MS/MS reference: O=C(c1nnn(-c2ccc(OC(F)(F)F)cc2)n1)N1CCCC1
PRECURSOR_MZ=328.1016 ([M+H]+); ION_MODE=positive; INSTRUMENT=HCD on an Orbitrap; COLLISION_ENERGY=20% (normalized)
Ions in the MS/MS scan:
98.060 : 100.0 "C5H8NO+"; 176.032 : 20.3; 72.081 : 12.2 "C4H10N+"; 247.033 : 10.9; 55.054 : 10.9 "C4H7+"; 300.096 : 10.9; 328.102 : 9.1 "C13H13F3N5O2+"; 70.065 : 4.0 "C4H8N+"
